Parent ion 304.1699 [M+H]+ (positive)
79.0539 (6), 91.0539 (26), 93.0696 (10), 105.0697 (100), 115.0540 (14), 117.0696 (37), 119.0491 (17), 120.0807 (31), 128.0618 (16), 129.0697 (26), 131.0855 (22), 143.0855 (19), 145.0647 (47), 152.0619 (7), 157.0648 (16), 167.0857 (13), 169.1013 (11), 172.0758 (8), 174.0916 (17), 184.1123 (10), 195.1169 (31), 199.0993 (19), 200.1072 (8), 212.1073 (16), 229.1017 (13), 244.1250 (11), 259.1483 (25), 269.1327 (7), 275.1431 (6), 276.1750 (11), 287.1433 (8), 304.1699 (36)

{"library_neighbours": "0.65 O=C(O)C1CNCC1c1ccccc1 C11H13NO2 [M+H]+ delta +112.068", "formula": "C21H21NO", "precursor_ion": "C21H22NO+", "fragments": "259.1483 C20H19+, 145.0647 C10H9O+, 129.0697 C10H9+, 117.0696 C9H9+, 91.0539 C7H7+", "class": "Piperidinones", "smiles": "Cc1ccc(C=C2CNCC(=Cc3ccc(C)cc3)C2=O)cc1", "name": "Ubiquitin Isopeptidase Inhibitor II, F6", "instrument": "Orbitrap ID-X", "collision_energy": "stepped or merged NCE 20/30/60"}
